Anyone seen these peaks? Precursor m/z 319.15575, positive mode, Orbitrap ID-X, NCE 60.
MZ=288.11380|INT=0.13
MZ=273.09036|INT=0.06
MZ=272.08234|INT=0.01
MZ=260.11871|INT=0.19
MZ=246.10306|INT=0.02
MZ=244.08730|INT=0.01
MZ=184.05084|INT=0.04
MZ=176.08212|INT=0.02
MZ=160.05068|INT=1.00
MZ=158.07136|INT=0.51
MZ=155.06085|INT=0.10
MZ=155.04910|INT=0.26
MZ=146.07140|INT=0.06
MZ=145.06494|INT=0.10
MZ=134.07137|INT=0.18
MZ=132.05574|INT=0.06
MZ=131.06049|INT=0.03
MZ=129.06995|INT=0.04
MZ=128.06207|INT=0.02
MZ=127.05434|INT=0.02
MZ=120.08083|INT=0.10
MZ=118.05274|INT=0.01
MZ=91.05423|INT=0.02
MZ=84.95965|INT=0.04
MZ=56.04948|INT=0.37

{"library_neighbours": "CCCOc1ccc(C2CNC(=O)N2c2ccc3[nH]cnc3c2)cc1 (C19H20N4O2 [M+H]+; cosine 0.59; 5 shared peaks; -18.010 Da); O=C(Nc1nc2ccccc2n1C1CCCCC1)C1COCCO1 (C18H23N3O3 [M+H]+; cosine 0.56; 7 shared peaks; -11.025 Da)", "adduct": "[M+H]+", "formula": "C19H18N4O", "smiles": "C(=O)(NC)C1=C(C)Nc2nc3ccccc3n2C1c1ccccc1"}
